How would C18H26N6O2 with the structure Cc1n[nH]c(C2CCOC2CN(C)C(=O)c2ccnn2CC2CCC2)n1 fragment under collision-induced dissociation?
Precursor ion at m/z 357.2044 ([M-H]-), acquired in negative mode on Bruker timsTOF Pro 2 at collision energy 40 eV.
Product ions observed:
s (> 30 %): 67.0309 [C3H3N2-]	108.0820	134.0721 [C7H8N3-]	135.0924 [C8H11N2-]	192.1146 [C10H14N3O-]
m (5–30 %): 122.0721 [C6H8N3-]	136.0895 [C7H10N3-]	149.0827 [C7H9N4-]	164.0827 [C8H10N3O-]	357.2055 [C18H25N6O2-]
w (≤ 5 %): 124.0512 [C5H6N3O-]	327.1944 [C17H23N6O-]
Collision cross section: 186.5
